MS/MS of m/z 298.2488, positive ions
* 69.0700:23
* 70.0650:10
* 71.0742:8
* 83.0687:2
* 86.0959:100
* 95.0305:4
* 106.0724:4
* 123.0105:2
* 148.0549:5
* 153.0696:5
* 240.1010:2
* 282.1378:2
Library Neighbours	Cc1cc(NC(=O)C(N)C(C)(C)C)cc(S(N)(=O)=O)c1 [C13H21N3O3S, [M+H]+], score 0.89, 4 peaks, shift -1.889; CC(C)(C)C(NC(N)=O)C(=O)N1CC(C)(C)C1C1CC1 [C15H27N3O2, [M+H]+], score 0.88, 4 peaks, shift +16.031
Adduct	[M+H]+
Formula	C16H31N3O2
Fragments	86.0959 C5H12N+; 71.0742 C4H9N+; 70.0650 C4H8N+; 69.0700 C5H9+
Smiles	CC(C)(C)C(NC(=O)NCC1CCCCCCC1)C(N)=O
Name	(2S)-2-{[(cyclooctylmethyl)carbamoyl]amino}-3,3-dimethylbutanamide
Instrument	Bruker timsTOF Pro 2
Collision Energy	60 eV
Ccs	260.8
